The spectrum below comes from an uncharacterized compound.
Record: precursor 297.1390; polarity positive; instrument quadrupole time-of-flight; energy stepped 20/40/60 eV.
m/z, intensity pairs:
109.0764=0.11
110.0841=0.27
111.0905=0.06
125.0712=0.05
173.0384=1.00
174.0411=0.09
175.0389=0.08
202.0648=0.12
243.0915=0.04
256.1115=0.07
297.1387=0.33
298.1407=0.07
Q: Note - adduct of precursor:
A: [M+H]+
Q: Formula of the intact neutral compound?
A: C13H20N4O2S
Q: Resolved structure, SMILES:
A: Cc1nn(C)c(C)c1S(=O)(=O)N(CCC#N)CC1CC1
Q: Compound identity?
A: N-(2-cyanoethyl)-N-(cyclopropylmethyl)-1,3,5-trimethyl-1H-pyrazole-4-sulfonamide
